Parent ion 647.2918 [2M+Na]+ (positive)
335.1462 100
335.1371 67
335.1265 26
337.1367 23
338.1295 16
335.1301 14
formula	C15H24N2O3S
instrument	Bruker timsTOF Pro 2
collision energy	20 eV
ccs	254.2
